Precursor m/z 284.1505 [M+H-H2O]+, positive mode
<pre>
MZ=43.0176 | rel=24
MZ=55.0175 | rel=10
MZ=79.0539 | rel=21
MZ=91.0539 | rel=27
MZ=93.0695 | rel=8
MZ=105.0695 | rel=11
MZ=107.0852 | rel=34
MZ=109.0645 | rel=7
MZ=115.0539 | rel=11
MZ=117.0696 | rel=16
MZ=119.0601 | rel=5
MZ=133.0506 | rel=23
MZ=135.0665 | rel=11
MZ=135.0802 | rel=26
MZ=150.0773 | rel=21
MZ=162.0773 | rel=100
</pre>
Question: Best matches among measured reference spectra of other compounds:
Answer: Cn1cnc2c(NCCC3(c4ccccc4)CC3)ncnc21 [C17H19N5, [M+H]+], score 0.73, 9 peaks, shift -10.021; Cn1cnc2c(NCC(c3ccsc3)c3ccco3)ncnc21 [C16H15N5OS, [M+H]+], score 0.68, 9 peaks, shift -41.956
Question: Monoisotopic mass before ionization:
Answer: 301.1539
Question: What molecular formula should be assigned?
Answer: C15H19N5O2
Question: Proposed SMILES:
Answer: Cc1cc(C(O)CCNc2ncnc3c2ncn3C)c(C)o1
Question: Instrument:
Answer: Orbitrap ID-X
Question: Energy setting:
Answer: NCE 60
